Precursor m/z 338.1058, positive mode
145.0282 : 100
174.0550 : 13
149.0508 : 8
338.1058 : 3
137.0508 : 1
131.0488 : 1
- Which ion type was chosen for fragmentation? [M+H]+
- Determine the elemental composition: C17H12FN5O2
- Precursor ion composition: C17H13FN5O2+
- Unsaturation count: 14
- SMILES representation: O=C(NCc1nnnn1-c1ccc(F)cc1)c1cc2ccccc2o1
- Instrument: Orbitrap ID-X
- CE: NCE 20
